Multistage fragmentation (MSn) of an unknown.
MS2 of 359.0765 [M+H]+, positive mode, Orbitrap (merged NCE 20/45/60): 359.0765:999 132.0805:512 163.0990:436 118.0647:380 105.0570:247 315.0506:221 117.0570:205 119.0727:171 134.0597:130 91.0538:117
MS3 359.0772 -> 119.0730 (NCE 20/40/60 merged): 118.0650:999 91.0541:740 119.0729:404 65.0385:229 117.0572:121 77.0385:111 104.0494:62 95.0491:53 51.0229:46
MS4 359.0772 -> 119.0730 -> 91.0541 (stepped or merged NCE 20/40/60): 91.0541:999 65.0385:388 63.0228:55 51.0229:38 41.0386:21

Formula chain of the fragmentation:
C16H15ClF3N2O2+ -(C8H6ClF3NO2)-> C8H9N+ -(CH2N)-> C7H7+
Deduce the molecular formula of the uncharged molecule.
C16H14ClF3N2O2
Molecular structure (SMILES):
FC(F)(F)c1cnc(Oc2ccc(N3CCOCC3)cc2)c(Cl)c1
